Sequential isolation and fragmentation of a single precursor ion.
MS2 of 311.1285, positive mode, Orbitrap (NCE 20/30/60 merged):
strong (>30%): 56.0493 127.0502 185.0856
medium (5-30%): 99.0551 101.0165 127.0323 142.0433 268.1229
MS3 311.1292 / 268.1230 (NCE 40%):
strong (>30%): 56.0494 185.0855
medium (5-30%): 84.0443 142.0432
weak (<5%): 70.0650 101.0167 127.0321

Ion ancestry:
C12H19N6O2S+, minus CHNO gives C11H18N5OS+
Question: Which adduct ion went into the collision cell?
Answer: [M+H]+
Question: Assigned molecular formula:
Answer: C12H18N6O2S
Question: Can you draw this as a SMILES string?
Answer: Cc1nsc(N2CCN(C(=O)C3(NC(N)=O)CC3)CC2)n1
